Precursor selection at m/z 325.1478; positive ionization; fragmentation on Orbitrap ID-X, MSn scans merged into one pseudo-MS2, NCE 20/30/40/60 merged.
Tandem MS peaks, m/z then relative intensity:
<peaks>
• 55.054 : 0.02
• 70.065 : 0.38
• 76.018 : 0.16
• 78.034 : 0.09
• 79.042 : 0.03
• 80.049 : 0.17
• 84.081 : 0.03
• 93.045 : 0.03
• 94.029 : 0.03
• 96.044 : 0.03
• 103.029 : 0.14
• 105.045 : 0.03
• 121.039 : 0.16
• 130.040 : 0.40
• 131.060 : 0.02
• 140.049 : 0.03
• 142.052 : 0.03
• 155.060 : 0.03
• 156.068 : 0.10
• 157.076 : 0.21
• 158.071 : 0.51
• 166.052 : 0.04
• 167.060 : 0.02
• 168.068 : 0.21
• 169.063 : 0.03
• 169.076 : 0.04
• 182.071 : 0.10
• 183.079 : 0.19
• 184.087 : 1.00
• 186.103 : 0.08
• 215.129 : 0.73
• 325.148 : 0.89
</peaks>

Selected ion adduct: [M+H]+. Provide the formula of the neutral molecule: C18H20N4S. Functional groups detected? tertiary amine; nitrile; pyridine; piperidine; thiophene. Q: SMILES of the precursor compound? N#Cc1ncccc1N1CCC(N2CCc3sccc3C2)CC1.
